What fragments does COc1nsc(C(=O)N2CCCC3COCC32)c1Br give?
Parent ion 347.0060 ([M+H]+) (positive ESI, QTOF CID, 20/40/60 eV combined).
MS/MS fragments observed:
Large, over 30%:
347.0072	219.9069
Medium, 5 to 30%:
176.8881	162.8851	134.8903
Small, up to 5%:
148.8932	69.9752
CCS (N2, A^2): 164.2
